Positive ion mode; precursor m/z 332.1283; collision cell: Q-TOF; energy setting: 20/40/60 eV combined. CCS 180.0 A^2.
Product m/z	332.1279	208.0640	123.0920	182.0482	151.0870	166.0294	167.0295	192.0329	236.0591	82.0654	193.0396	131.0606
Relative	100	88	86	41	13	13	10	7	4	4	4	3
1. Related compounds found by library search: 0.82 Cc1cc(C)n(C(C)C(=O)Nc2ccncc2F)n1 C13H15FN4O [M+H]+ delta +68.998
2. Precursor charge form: [M+H]+
3. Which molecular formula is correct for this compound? C16H18ClN5O
4. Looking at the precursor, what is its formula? C16H19ClN5O+
5. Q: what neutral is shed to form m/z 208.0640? C6H8N2O
6. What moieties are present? amide; benzene ring; imidazole; pyrazole; aryl chloride
7. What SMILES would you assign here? Cc1cc(C)n(C(C)C(=O)Nc2nc3cccc(Cl)c3n2C)n1
